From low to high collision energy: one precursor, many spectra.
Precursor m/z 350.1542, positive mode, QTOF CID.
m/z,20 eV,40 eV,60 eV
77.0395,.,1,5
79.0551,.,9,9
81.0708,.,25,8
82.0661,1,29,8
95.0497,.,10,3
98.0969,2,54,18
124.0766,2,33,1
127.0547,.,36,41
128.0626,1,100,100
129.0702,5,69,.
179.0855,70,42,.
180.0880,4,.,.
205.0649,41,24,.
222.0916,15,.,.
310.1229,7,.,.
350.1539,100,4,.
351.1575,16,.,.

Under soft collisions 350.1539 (C17H24N3O3S+) leads; under hard collisions 128.0626 (C10H8+) leads.
- Which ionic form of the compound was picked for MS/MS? [M+H]+
- Which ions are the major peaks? 222.0916 C15H12NO+, 129.0702 C10H9+, 128.0626 C10H8+, 127.0547 C10H7+, 124.0766 C7H10NO+, 98.0969 C6H12N+, 95.0497 C6H7O+, 82.0661 C5H8N+
- What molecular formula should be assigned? C17H23N3O3S
- Proposed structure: c1ccccc1C(CC#C)NC(=O)N1CCC(CS(N)(=O)=O)CC1
- Which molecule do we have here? N-(1-phenylbut-3-yn-1-yl)-4-(sulfamoylmethyl)piperidine-1-carboxamide
